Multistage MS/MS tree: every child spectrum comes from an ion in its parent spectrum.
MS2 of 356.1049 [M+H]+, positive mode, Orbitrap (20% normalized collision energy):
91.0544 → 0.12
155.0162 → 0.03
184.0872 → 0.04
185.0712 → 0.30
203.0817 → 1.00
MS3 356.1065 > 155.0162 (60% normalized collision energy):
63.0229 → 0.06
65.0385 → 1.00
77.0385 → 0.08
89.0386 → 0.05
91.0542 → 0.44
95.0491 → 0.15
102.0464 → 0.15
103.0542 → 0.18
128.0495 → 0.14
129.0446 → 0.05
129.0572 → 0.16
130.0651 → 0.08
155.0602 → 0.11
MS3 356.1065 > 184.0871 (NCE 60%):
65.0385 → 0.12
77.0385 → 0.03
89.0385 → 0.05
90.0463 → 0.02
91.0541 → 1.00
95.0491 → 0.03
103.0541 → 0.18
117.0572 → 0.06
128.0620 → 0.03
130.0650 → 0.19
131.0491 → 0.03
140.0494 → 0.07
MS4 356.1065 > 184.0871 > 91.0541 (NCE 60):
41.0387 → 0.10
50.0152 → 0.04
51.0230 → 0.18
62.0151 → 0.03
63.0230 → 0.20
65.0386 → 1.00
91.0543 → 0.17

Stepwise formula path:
C18H18N3O3S+ -(C11H11N3O)-> C7H7O2S+
C18H18N3O3S+ -(C7H8O3S)-> C11H10N3+ -(C4H3N3)-> C7H7+
Formula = C18H17N3O3S
Smiles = Cc1ccc(S(=O)(=O)NC(=O)c2ccn(Cc3ccccc3)n2)cc1
